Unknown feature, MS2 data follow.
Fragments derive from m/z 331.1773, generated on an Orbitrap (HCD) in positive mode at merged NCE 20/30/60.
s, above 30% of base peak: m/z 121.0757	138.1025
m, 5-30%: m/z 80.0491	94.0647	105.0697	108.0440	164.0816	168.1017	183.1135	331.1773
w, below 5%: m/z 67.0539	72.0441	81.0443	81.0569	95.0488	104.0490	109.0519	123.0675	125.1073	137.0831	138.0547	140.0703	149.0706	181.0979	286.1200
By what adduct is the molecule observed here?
[M+H]+
Identify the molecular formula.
C17H22N4O3
Predicted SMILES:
CCOc1ccc(NC(=O)NC2CCc3[nH]ncc3C2)cc1OC
